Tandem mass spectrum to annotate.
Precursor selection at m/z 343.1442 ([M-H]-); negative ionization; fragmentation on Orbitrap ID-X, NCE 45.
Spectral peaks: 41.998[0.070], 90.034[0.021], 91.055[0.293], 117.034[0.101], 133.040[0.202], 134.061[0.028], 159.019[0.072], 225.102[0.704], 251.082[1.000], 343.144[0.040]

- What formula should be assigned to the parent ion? C22H19N2O2-
- List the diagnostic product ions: 41.998 = cyanate
- Which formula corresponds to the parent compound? C22H20N2O2
- Identify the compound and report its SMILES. Cc1ccccc1C(=O)Nc1cccc(NC(=O)Cc2ccccc2)c1
